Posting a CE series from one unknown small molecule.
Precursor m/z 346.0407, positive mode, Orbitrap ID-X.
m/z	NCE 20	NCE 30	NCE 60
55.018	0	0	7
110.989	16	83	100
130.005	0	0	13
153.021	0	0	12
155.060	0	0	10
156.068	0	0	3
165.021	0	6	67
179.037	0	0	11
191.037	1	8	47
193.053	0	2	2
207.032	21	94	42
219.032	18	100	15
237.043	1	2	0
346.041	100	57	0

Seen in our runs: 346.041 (C16H13ClN3O2S+) tops the low-energy scan, 110.989 (C5H3OS+) tops the high-energy scan.
Adduct: [M+H]+
Formula: C16H12ClN3O2S
Smiles: O=C(c1ccsc1)N1CCc2nc3ccc(Cl)cn3c(=O)c2C1
